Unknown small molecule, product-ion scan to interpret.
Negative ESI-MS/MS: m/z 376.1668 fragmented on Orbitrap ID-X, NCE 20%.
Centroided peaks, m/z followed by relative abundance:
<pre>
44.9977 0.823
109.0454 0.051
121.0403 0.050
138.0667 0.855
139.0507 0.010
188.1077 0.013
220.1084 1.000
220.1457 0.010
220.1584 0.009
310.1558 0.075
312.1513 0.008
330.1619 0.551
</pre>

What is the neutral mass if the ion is [M+HCOO]-? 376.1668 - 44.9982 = 331.1686 Da.
The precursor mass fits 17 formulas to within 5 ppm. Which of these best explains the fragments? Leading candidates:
C21H21N3O +0.4 ppm, 82%
C13H23ClFN7 -0.5 ppm, 84%
C11H19F2N9O +1.6 ppm, 84%
C18H22FN3O2 -3.0 ppm, 100%
C16H21F4N3 +4.3 ppm, 84%
Evidence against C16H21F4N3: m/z 330.1619 is matched only by C18H21FN3O2- from C18H22FN3O2.
In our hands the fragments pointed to C18H22FN3O2: -3.0 ppm, RDBE 9.
How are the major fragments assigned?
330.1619 C18H21FN3O2-, loss of formic acid from the adduct (CH2O2)
310.1558 C18H20N3O2-, loss of CH3FO2
220.1084 C11H14N3O2-, loss of C8H9FO2
138.0667 C6H8N3O-, loss of C13H15FO3
121.0403 C6H5N2O-, loss of C13H18FNO3
109.0454 C7H6F-, loss of C12H17N3O4
Suggested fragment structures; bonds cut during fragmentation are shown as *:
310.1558 *c1ccccc1CC1(O)CCN(C(=O)CCc2cnc[nH]2)CC1
220.1084 *C1(O)CCN(C(=O)CCc2cnc[nH]2)CC1
138.0667 *N(*)C(=O)CCc1cnc[nH]1
121.0403 *C(=O)CCc1cnc[nH]1
This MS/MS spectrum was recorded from O=C(CCc1cnc[nH]1)N1CCC(O)(Cc2ccccc2F)CC1, which has the formula C18H22FN3O2.
